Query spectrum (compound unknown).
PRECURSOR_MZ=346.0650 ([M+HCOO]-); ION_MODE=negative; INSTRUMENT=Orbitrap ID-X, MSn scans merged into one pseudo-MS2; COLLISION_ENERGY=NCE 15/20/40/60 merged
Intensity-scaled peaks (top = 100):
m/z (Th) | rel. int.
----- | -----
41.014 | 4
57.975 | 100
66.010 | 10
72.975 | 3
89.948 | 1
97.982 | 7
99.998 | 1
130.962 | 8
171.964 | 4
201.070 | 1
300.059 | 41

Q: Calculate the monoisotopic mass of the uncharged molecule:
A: 301.0667
Q: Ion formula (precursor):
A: C11H16N5O4S2-
Q: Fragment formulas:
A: 300.059 C10H14N5O2S2-; 130.962 C2HN3S2-; 57.975 CNS-
Q: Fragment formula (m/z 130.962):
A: C2HN3S2-
Q: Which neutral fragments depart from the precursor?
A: CH2O2 (formic acid from the adduct) to 300.059
Q: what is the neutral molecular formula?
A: C10H15N5O2S2
Q: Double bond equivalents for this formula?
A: 6
Q: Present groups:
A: amide; thioether; piperidine
Q: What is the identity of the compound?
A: 1-{[(5-amino-1,3,4-thiadiazol-2-yl)sulfanyl]acetyl}piperidine-4-carboxamide
Q: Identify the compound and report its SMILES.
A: NC(=O)C1CCN(C(=O)CSc2nnc(N)s2)CC1
